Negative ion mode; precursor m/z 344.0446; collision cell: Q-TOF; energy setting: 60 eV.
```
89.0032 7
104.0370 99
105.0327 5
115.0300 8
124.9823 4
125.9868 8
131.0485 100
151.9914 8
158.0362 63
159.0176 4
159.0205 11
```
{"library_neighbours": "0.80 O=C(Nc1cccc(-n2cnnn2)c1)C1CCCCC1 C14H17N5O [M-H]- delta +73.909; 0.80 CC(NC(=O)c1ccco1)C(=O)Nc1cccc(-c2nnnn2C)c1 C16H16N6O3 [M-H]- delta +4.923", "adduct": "[M-H]-", "neutral_mass": "345.0516", "candidate_formulas": "C16H12ClN3O4 (+0.7 ppm), C14H9ClFN7O (-6.5 ppm), C16H12ClF4NO (-7.2 ppm); 106 CHNOPSFCl formulas within 10 ppm", "formula": "C16H12ClN3O4", "fragments": "159.0205 C8H3N2O2-, 158.0362 C8H4N3O-, 115.0300 C7H3N2-", "rdbe": "12", "smiles": "COc1cc(Cl)ccc1C(=O)Nc1cccc(-c2noc(=O)[nH]2)c1"}
